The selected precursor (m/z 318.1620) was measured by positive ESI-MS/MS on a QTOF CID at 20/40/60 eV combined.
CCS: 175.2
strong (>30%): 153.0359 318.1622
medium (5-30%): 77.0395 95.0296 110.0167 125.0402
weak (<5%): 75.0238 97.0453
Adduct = [M+H]+
Neutral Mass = 317.1540
Formula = C17H20FN3O2
Fragments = 153.0359 C8H6FO2+, 125.0402 C7H6FO+, 95.0296 C6H4F+
Groups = amide; methoxy; benzene ring; piperidine; imidazole; aryl fluoride
Smiles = COc1cc(C(=O)N2CCC(Cc3ncc[nH]3)CC2)ccc1F
